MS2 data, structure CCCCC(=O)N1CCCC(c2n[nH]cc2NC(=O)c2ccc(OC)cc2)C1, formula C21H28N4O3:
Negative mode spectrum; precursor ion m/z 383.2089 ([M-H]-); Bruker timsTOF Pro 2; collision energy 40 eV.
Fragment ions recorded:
No.,mass/charge,Rel. Int.
1,367.175,12
2,300.201,2
3,300.179,5
4,299.151,100
5,299.083,2
6,283.111,6
7,282.126,7
8,256.113,3
9,256.090,5
10,255.104,12
11,228.079,13
12,100.075,3
13,82.039,7
CCS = 207.0
